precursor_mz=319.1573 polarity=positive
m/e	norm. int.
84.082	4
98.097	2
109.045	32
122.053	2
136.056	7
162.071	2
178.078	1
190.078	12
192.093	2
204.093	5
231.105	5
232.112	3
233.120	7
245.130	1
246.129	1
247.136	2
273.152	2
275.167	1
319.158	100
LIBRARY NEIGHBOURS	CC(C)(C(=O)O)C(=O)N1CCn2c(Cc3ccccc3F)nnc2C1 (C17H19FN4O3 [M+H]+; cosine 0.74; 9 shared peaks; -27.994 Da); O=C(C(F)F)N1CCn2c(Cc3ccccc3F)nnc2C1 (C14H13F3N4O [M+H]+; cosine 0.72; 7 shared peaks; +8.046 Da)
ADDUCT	[M+H]+
FORMULA	C16H19FN4O2
SMILES	CCC(C(=O)O)N1CCn2c(Cc3ccccc3F)nnc2C1
INSTRUMENT	Bruker timsTOF Pro 2
COLLISION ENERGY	20/40/60 eV combined
CCS	173.0
